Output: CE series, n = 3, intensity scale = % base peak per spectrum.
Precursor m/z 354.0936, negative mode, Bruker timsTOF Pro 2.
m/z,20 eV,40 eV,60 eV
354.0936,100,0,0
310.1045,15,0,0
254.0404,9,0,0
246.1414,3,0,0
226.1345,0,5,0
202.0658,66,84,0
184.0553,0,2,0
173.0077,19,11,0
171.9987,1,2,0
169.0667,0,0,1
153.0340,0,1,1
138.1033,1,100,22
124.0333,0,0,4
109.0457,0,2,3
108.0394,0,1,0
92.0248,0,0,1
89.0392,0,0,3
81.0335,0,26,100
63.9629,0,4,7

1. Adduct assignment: [M-H]-
2. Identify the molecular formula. C15H18FN3O4S
3. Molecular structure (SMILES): n1(C(C)(C)C)cc(NS(=O)(=O)c2cc(C(=O)O)cc(F)c2C)cn1
